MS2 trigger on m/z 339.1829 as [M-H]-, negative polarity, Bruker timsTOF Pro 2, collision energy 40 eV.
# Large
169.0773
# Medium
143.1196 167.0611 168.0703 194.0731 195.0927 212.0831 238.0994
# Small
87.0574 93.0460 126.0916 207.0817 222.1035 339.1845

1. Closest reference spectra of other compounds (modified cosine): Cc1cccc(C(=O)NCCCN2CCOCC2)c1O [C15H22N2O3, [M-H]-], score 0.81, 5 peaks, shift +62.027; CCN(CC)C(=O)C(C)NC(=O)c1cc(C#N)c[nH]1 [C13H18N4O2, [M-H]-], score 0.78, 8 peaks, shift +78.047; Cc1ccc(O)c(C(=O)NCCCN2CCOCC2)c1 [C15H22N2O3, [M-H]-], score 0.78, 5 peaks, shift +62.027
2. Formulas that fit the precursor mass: C19H24N4O2 (+0.7 ppm), C16H33FO2S2 (-1.2 ppm), C17H29N2O3P (-4.1 ppm), C19H29FO2S (+8.7 ppm); 37 CHNOPSFCl formulas within 10 ppm
3. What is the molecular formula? C19H24N4O2
4. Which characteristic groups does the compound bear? amide; aniline nitrogen; benzene ring; pyridine
5. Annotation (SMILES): CCC(C)NC(=O)C(C)NC(=O)c1ccc(Nc2ccncc2)cc1
